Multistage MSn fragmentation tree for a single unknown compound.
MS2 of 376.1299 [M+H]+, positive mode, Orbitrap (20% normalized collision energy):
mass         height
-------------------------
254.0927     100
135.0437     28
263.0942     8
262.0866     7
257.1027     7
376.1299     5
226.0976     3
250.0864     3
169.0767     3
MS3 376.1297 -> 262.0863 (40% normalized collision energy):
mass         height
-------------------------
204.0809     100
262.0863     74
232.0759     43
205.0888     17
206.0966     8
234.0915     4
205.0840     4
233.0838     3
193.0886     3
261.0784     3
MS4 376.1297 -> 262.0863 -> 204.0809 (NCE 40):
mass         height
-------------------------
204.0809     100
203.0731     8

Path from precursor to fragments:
C21H18N3O4+ -(C4H6N2O2)-> C17H12NO2+ -(C2H2O2)-> C15H10N+
Question: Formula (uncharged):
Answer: C21H17N3O4
Question: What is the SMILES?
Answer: O=C1NCC(=O)N2C1Cc1c([nH]c3ccccc13)C2c1ccc2c(c1)OCO2
Question: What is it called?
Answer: Nortadalafil
